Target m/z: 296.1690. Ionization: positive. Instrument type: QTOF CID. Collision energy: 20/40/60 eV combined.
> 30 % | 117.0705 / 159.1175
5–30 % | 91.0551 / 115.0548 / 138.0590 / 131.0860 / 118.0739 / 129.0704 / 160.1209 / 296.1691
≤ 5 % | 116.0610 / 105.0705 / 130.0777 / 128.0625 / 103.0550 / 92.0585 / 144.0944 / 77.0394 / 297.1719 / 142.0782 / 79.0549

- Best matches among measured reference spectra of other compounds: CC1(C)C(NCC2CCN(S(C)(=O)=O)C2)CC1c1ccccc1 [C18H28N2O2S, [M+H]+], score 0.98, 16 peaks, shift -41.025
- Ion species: [M+H]+
- Neutral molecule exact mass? 295.1606
- Which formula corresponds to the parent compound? C16H25NO2S
- State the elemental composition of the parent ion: C16H26NO2S+
- Assign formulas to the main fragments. 159.1175 C12H15+, 117.0705 C9H9+, 91.0551 C7H7+
- Annotated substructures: sulfone; secondary amine; benzene ring
- SMILES: CCS(=O)(=O)CCNC1CC(c2ccccc2)C1(C)C
- Substance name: N-[2-(ethanesulfonyl)ethyl]-2,2-dimethyl-3-phenylcyclobutan-1-amine
